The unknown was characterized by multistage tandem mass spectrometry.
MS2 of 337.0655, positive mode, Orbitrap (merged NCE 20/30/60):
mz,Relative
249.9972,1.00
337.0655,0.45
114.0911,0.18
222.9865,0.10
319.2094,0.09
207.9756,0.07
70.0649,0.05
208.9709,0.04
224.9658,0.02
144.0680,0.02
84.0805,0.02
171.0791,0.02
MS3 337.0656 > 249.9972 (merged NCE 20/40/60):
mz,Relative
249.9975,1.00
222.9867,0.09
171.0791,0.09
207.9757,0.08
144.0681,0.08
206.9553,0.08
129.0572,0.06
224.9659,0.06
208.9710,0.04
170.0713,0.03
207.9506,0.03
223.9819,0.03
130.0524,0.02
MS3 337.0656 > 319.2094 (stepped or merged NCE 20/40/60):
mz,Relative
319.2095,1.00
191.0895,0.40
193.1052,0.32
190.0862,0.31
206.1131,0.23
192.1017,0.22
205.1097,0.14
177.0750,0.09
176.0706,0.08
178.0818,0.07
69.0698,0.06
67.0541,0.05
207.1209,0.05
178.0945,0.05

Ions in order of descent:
C14H18BrN4O+ -(C4H9NO)-> C10H9BrN3+
1. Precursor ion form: [M+H]+
2. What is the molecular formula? C14H17BrN4O
3. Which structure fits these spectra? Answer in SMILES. C1CN(CCNc2ncc3cc(Br)ccc3n2)CCO1
4. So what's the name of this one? 6-bromo-N-[2-(morpholin-4-yl)ethyl]quinazolin-2-amine
